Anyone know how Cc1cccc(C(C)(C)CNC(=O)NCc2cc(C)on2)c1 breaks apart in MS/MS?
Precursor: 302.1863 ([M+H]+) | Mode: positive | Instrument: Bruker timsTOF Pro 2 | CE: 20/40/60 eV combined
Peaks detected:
84.044:9 96.045:13 103.055:2 105.070:12 113.071:100 139.052:2
